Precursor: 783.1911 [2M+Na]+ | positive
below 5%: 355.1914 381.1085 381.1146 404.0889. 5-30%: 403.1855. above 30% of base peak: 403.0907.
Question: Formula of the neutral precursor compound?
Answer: C18H18F2N2O3S
Question: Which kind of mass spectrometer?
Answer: Bruker timsTOF Pro 2
Question: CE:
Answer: 20 eV
Question: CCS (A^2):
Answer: 262.2
